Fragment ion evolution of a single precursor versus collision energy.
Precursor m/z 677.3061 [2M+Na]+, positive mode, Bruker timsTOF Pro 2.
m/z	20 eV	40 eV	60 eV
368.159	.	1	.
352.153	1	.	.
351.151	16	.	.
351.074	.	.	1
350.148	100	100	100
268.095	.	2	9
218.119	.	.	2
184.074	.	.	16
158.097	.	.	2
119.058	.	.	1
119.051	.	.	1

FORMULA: C18H21N3O3
SMILES: O1CCN(C(=O)c2ccccc2C)C(c2nc(C3CC3)no2)C1C
NAME: (2R,3S)-3-(3-cyclopropyl-1,2,4-oxadiazol-5-yl)-2-methyl-4-(2-methylbenzoyl)morpholine
